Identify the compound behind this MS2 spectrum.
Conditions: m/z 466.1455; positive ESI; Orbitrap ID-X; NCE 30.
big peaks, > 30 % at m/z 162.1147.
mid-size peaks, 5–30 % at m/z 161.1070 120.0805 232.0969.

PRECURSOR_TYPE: [M+H]+. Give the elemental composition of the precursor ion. C21H28N3O5S2+. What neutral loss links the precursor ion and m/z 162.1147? C11H14NO5S2. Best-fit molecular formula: C21H27N3O5S2. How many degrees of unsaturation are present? 10. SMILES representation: COc1ccc(N2CCCCS2(=O)=O)cc1S(=O)(=O)N1CCN(c2ccccc2)CC1.
